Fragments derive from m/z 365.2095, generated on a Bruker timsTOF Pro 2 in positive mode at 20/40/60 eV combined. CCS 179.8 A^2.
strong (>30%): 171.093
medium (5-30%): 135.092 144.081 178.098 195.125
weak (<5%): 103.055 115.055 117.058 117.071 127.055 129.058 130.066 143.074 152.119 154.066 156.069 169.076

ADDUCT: [M+H]+
FORMULA: C20H24N6O
RDBE: 12
SMILES: CC(NC(=O)N1CCC(c2ccn[nH]2)CC1)c1ccc(-n2cccn2)cc1
